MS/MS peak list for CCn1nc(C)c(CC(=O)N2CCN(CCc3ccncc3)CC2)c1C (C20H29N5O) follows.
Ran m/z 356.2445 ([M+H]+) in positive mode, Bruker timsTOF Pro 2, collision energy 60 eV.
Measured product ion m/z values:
68.0499	3
70.0656	4
82.0654	3
99.0915	7
109.0765	80
137.1079	100
165.1021	6
Ion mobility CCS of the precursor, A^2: 176.4
